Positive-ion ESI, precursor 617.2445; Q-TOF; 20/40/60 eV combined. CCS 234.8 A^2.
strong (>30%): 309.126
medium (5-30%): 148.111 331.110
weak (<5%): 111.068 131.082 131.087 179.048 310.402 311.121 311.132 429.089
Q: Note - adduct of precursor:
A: [2M+H]+
Q: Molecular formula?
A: C15H20N2O3S
Q: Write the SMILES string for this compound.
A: CCC1c2ccccc2CN1C(=O)CN1CCCS1(=O)=O
